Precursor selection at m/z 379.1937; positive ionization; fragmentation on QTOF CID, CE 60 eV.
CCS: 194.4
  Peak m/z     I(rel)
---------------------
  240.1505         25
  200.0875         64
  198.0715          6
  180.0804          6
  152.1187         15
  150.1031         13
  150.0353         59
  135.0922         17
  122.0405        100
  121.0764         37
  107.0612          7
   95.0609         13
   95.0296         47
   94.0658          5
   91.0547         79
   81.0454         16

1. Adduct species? [M+H]+
2. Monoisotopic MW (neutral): 378.1856
3. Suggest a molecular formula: C22H23FN4O
4. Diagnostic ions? 91.0547 = benzyl/tropylium
5. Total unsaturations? 13
6. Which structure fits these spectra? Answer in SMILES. O=C(Nc1ccc(F)cc1)C(c1ccccc1)N1CCC(c2ccn[nH]2)CC1
